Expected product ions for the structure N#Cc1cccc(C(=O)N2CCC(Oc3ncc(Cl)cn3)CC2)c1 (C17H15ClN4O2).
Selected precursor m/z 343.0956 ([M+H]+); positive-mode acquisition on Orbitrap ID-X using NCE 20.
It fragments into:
mzs = { 46.0648, 130.0284, 131.0002, 213.1022, 298.0367, 343.0944 };
intensities = { 18, 11, 6, 100, 50, 20 };
ann = ["", "C8H4NO+", "C4H4ClN2O+", "C13H13N2O+", "C15H9ClN3O2+", "C17H16ClN4O2+"]
